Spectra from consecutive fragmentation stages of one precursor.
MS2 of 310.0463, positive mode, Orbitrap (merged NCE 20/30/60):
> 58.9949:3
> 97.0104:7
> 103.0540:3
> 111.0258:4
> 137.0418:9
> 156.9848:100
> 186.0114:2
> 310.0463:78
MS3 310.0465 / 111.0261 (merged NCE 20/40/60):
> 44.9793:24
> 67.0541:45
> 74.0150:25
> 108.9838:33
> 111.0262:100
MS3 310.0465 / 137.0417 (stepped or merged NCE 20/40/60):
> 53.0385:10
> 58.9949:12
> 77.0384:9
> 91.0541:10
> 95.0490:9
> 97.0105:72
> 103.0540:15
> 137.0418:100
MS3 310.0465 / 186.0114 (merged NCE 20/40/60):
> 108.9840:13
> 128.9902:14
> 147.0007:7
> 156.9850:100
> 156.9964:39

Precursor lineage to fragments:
C15H14ClFNOS+, minus C9H7ClFNO gives C6H7S+
C15H14ClFNOS+, minus C7H5ClFNO gives C8H9S+
C15H14ClFNOS+, minus C7H8S gives C8H6ClFNO+
Question: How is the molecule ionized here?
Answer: [M+H]+
Question: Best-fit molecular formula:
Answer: C15H13ClFNOS
Question: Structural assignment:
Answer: O=C(c1ccc(F)cc1Cl)N1CCC(c2cccs2)C1
